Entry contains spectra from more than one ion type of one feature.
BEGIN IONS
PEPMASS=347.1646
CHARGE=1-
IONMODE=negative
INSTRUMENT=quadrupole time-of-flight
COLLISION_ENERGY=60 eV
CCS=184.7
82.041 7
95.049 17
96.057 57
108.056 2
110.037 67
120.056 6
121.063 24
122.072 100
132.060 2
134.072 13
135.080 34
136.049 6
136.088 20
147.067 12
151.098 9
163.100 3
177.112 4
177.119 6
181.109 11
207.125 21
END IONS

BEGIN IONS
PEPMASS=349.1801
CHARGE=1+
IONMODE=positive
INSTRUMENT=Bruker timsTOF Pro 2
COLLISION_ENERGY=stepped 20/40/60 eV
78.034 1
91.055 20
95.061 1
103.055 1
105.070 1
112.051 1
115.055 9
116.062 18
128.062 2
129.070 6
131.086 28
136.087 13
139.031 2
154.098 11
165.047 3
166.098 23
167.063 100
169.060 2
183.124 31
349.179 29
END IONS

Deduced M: 348.1719 from 347.1646 as [M-H]-, 348.1728 from 349.1801 as [M+H]+.
FORMULA: C18H25ClN4O
FRAGMENTS: from the [M+H]+ precursor, 183.124 C8H15N4O+, 167.063 C10H12Cl+, 166.098 C8H12N3O+, 131.086 C10H11+, 91.055 C7H7+
SMILES: n1nc(C)[nH]c1C1OCCC1CNC(C)c1cc(C)c(C)cc1Cl
NAME: [1-(2-chloro-4,5-dimethylphenyl)ethyl]({[(2S,3S)-2-(5-methyl-4H-1,2,4-triazol-3-yl)oxolan-3-yl]methyl})amine
